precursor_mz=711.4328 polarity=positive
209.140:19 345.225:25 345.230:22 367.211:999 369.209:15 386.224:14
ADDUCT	[2M+Na]+
FORMULA	C19H28N4O2
FRAGMENTS	367.211 C19H28N4NaO2+
SMILES	COC1CC(c2nc(C3CC3)n[nH]2)N(C(=O)C=C2CCC(C)CC2)C1
INSTRUMENT	Bruker timsTOF Pro 2
COLLISION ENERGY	40 eV
CCS	271.7
